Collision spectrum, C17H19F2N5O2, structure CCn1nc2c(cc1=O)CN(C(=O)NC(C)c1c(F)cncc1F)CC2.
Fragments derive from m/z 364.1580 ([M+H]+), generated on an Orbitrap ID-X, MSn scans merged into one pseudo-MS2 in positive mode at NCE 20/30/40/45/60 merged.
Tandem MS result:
# mz | rel. int. | label
80.049 | 4.3 | 
94.052 | 4.3 | 
107.060 | 4.6 | C6H7N2+
116.031 | 27.7 | C5H4F2N+
140.051 | 21.2 | 
149.058 | 17.8 | C7H7N3O+
150.066 | 100.0 | C7H8N3O+
152.082 | 15.2 | C7H10N3O+
156.077 | 4.5 | 
177.077 | 4.8 | C8H9N4O+
178.061 | 4.4 | C8H8N3O2+
178.097 | 87.6 | C9H12N3O+
180.113 | 13.3 | C9H14N3O+
185.052 | 4.4 | C8H7F2N2O+
205.109 | 13.1 | C10H13N4O+
364.157 | 54.4 | C17H20F2N5O2+
